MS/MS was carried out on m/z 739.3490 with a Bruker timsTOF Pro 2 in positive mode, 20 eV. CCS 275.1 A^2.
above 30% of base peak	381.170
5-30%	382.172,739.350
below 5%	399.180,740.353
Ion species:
[2M+Na]+
Top-ranked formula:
C22H22N4O
Annotate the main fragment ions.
381.170 C22H22N4NaO+
What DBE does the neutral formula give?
14
